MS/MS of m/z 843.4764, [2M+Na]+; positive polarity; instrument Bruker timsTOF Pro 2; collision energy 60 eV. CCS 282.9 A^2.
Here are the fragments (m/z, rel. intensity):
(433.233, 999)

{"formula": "C22H30N6O2"}
